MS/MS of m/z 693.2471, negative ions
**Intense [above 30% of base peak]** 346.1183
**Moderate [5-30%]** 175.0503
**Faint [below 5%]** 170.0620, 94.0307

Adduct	[2M-H]-
Formula	C20H17N3O3
Fragments	346.1183 C20H16N3O3-; 175.0503 C9H7N2O2-
Smiles	CNC(=O)c1cccc(NC(=O)c2cccc(Oc3ccncc3)c2)c1
Name	N-methyl-3-[3-(pyridin-4-yloxy)benzamido]benzamide
Instrument	Bruker timsTOF Pro 2
Collision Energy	20/40/60 eV combined
Ccs	262.1
